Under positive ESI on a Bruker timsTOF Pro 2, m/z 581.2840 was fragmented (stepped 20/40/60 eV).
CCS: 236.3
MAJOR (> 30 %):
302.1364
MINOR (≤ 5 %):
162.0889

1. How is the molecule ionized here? [2M+Na]+
2. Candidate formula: C15H21NO4
3. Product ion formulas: 302.1364 C15H21NNaO4+
4. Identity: 3-[1-(2,5-dimethylfuran-3-carbonyl)piperidin-2-yl]propanoic acid
5. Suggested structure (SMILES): Cc1cc(C(=O)N2CCCCC2CCC(=O)O)c(C)o1
